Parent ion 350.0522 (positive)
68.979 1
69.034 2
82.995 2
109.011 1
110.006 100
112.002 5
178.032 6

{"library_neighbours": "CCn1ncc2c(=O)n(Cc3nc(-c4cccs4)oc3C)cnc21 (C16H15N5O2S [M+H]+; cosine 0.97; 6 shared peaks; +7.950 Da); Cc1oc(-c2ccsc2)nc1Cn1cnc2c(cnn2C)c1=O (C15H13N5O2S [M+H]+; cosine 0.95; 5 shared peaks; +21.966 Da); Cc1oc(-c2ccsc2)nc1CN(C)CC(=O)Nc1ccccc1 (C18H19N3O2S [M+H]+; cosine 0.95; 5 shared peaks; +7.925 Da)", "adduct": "[M+H]+", "neutral_mass": "349.0442", "formula": "C16H15NO4S2", "smiles": "Cc1oc(-c2cccs2)nc1COc1cccc(S(C)(=O)=O)c1", "instrument": "Bruker timsTOF Pro 2", "collision_energy": "60 eV", "ccs": "172.6"}
